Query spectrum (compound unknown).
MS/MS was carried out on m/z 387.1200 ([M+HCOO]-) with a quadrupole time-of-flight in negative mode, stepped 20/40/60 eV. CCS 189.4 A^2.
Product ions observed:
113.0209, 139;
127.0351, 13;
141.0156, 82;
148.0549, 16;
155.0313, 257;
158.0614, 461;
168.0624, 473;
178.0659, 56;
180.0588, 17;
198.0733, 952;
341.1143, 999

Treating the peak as [M+HCOO]- leaves a neutral of 387.1200 - 44.9982 = 342.1218 Da.
Of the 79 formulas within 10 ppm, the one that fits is C16H20F2N2O2S (+1.3 ppm, RDBE 7).
The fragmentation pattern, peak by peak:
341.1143 C16H19F2N2O2S-, loss of formic acid from the adduct (CH2O2)
198.0733 C10H10F2NO-, loss of C7H11NO3S
168.0624 C9H8F2N-, loss of C8H13NO4S
158.0614 C10H8NO-, loss of C7H13F2NO3S
155.0313 C8H5F2O-, loss of C9H16N2O3S
141.0156 C7H3F2O-, loss of C10H18N2O3S
113.0209 C6H3F2-, loss of C11H18N2O4S
Formula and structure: C16H20F2N2O2S; O=C(NC1CCSCC1)N1CCOC(c2ccc(F)c(F)c2)C1
